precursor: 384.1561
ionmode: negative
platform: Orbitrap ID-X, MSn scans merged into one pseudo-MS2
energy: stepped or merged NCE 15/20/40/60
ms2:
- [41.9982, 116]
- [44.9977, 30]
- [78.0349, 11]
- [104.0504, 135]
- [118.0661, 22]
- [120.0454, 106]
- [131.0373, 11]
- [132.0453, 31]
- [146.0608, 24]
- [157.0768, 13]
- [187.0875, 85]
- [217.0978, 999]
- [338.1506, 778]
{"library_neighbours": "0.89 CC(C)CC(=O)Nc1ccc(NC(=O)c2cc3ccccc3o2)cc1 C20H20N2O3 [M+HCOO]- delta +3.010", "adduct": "[M+HCOO]-", "candidate_formulas": "C9H19F2N9O3 (0.0 ppm), C19H21N3O3 (-1.2 ppm), C14H22ClN7O (+1.4 ppm), C19H24ClF2N (+4.0 ppm); 22 CHNOPSFCl formulas within 5 ppm", "formula": "C19H21N3O3", "precursor_ion": "C20H22N3O5-", "fragments": "338.1506 C19H20N3O3-, 217.0978 C12H13N2O2-, 120.0454 C7H6NO-, 104.0504 C7H6N-, 41.9982 CNO-", "diagnostic_ions": "41.9982 = cyanate", "smiles": "O=C(NC(Cc1cccnc1)C(=O)NC1CCOC1)c1ccccc1"}
